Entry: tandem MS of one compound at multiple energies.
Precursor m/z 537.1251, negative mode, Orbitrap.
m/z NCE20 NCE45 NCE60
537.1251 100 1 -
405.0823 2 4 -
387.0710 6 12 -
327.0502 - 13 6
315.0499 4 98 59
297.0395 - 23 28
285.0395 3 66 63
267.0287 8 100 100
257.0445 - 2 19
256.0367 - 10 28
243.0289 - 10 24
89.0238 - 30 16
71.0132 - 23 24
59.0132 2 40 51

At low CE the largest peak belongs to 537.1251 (C24H25O14-); by high CE, 267.0287 (C15H7O5-) is largest.
adduct: [M-H]-
fragments: 387.0710 C19H15O9-; 327.0502 C17H11O7-; 315.0499 C16H11O7-; 297.0395 C16H9O6-; 285.0395 C15H9O6-; 267.0287 C15H7O5-; 257.0445 C14H9O5-; 256.0367 C14H8O5-
formula: C24H26O14
smiles: O=c1c2cc(O)ccc2oc2cc(O)c(C3OC(CO)C(O)C(O)C3OC3OCC(O)(CO)C3O)c(O)c12
name: Sibiricaxanthone B
